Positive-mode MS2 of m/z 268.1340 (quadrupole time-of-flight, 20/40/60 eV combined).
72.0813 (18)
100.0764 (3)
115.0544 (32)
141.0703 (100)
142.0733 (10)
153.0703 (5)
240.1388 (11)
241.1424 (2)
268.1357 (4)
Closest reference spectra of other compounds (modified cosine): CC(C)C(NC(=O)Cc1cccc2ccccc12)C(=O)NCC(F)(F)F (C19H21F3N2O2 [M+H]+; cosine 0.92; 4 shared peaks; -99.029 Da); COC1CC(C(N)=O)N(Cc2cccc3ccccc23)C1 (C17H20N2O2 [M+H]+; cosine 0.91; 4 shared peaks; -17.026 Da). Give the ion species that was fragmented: [M+H-NH3]+. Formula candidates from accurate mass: C9H22ClFN6O (+1.8 ppm), C17H20N2O2 (+2.8 ppm), C7H21FN8OS (-3.6 ppm), C7H18F2N8O2 (+4.2 ppm); 23 CHNOPSFCl formulas within 10 ppm. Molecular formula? C17H20N2O2. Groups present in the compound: amide, benzene ring. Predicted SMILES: CC(C)(CNC(=O)Cc1cccc2ccccc12)C(N)=O.
